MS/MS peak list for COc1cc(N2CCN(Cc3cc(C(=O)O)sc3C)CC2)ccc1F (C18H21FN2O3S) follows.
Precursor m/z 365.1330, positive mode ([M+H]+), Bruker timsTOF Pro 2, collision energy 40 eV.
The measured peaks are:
111.0266 ... 30 "C6H7S+"
127.0216 ... 60 "C6H7OS+"
137.0058 ... 28 "C7H5OS+"
155.0164 ... 1000 "C7H7O2S+"
168.0823 ... 235 "C9H11FNO+"
